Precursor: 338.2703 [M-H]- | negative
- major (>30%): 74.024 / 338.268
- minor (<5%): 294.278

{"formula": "C20H37NO3", "fragments": "74.024 C2H4NO2-", "class": "Organic acids and derivatives > Carboxylic acids and derivatives > Amino acids, peptides, and analogues", "smiles": "CCCCCCCCC=CCCCCCCCC(=O)NCC(=O)O", "name": "N-oleoylglycine", "instrument": "Orbitrap ID-X", "collision_energy": "NCE 20%"}
